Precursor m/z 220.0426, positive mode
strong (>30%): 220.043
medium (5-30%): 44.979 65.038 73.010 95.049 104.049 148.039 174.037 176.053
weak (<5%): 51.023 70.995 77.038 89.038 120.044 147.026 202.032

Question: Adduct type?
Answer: [M+H]+
Question: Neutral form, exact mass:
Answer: 219.0354
Question: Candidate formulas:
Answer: C11H9NO2S (-0.3 ppm), C6H10ClN5S (+3.6 ppm), C8H7F2NO4 (+4.6 ppm); 6 CHNOPSFCl formulas within 5 ppm
Question: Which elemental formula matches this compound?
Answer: C11H9NO2S
Question: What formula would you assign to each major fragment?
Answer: 176.053 C10H10NS+, 174.037 C10H8NS+, 95.049 C6H7O+
Question: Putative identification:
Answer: 4-(4-methyl-1,3-thiazol-2-yl)benzoic acid
Question: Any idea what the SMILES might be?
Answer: Cc1csc(-c2ccc(C(=O)O)cc2)n1
Question: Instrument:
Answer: Orbitrap ID-X, MSn scans merged into one pseudo-MS2
Question: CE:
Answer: NCE 20/40/45/60 merged
